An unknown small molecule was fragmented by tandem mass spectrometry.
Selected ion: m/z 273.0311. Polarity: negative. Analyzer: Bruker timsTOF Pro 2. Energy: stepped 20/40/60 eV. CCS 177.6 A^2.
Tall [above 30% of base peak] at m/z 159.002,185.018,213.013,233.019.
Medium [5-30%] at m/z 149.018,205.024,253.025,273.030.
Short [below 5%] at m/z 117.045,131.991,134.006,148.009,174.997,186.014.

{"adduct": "[M-H]-", "neutral_mass": "274.0388", "precursor_ion": "C11H8F3N2OS-", "fragments": "253.025 C11H7F2N2OS-; 233.019 C11H6FN2OS-; 213.013 C11H5N2OS-; 205.024 C10H6FN2S-; 185.018 C10H5N2S-; 159.002 C8H3N2S-; 149.018 C7H5N2S-; 131.991 C7H2NS-", "neutral_losses": "FH (hydrogen fluoride) to 253.025", "formula": "C11H9F3N2OS", "rdbe": "7", "groups": "amide, benzene ring, trifluoromethyl", "smiles": "c12cnsc1ccc(NC(=O)CCC(F)(F)F)c2"}
